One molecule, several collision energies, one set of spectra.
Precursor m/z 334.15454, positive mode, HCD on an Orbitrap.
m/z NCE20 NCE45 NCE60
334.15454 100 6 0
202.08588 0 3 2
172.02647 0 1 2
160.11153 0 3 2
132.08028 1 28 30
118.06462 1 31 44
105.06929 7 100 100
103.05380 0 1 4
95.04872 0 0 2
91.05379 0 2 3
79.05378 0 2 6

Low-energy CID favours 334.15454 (C20H20N3O2+), whereas high-energy CID favours 105.06929 (C8H9+).
1. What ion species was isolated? [M+H]+
2. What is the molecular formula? C20H19N3O2
3. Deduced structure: COc1c(C#N)cc(C#N)cc1OCCCN1Cc2ccccc2C1
